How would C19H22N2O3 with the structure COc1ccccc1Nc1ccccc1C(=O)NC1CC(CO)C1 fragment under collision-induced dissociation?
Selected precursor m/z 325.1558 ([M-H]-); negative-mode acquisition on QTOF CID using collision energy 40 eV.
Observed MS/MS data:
MZ;relative abundance
183.069;100
184.077;58
210.055;42
182.062;36
279.114;33
293.130;32
267.114;22
252.090;22
237.066;16
159.057;15
310.132;6
166.066;6
251.086;6
280.122;5
279.123;5
309.129;5
226.078;4
237.071;3
241.097;2
